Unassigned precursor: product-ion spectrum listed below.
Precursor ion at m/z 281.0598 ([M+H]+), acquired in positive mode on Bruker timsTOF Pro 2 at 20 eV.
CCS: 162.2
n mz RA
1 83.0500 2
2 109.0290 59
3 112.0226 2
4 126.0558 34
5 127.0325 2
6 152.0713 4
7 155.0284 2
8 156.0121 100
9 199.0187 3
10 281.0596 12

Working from [M+H]+: M = 281.0598 - 1.0073 = 280.0525 Da.
Mass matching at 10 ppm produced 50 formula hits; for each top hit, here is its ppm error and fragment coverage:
C11H10FN4O2P -0.1 ppm, 98%
C9H13FN2O5S -1.4 ppm, 100%
C12H12N2O4S +2.7 ppm, 100%
C8H11F2N4O3P -4.1 ppm, 99%
C7H13ClN6O2S +5.7 ppm, 100%
Tie-break: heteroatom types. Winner C12H12N2O4S (+2.7 ppm, RDBE 8); runner-up C9H13FN2O5S needs more element kinds.
How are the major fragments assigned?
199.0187 C7H7N2O3S+, loss of C5H6O
156.0121 C6H6NO2S+, loss of C6H7NO2
152.0713 C8H10NO2+, loss of C4H3NO2S
126.0558 C6H8NO2+, loss of C6H5NO2S
109.0290 C6H5O2+, loss of C6H8N2O2S
The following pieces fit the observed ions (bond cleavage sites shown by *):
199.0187 *C(=O)NC(C)c1ncc(C(=O)O)s1
156.0121 *C(C)c1ncc(C(=O)O)s1
152.0713 *C(C)NC(=O)c1ccc(C)o1
126.0558 *NC(=O)c1ccc(C)o1
Pretty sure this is Cc1ccc(C(=O)NC(C)c2ncc(C(=O)O)s2)o1 - formula checks out as C12H12N2O4S.
